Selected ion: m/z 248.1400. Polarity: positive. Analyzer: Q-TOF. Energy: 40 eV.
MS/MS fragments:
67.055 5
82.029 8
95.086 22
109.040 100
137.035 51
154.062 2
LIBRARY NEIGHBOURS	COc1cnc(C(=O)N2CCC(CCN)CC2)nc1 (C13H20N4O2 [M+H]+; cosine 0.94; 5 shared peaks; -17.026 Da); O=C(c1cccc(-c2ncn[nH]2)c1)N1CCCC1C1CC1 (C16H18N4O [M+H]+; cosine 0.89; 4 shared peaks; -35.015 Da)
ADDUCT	[M+H-H2O]+
FORMULA	C13H19N3O3
SMILES	COc1cnc(C(=O)NCC2CCCCC2O)nc1
